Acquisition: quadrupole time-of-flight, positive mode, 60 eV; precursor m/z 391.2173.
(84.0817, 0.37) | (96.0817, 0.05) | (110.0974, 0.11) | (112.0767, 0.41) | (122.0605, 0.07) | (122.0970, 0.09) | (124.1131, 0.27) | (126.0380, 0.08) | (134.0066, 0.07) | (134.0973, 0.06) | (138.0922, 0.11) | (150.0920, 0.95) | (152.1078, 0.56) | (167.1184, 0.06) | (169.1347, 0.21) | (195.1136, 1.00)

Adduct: [M+H]+
Formula: C20H30N4O2S
Fragments: 195.1136 C10H15N2O2+, 169.1347 C9H17N2O+, 152.1078 C9H14NO+, 150.0920 C9H12NO+, 138.0922 C8H12NO+, 124.1131 C8H14N+, 112.0767 C6H10NO+, 84.0817 C5H10N+
Diagnostic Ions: 84.0817 = tetrahydropyridinium (piperidine type)
Smiles: O=C1CC(C2CCCCN2C(=O)NCC(c2cccs2)N2CCCC2)CN1
Name: 2-(5-oxopyrrolidin-3-yl)-N-[2-(pyrrolidin-1-yl)-2-(thiophen-2-yl)ethyl]piperidine-1-carboxamide
